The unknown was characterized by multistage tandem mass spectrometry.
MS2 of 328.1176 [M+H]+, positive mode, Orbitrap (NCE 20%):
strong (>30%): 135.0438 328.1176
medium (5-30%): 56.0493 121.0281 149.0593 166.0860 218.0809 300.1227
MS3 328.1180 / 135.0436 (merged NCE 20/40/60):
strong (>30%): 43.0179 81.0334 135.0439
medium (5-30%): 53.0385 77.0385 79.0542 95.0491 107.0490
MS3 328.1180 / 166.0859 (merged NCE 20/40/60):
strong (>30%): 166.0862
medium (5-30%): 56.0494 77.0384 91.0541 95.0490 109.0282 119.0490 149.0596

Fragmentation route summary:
C18H18NO5+, minus C10H11NO3 gives C8H7O2+
C18H18NO5+, minus C9H6O3 gives C9H12NO2+
formula: C18H17NO5
name: N-(2,3-dihydro-1,4-benzodioxin-2-ylmethyl)-2,3-dihydro-1,4-benzodioxine-2-carboxamide
smiles: O=C(NCC1COc2ccccc2O1)C1COc2ccccc2O1
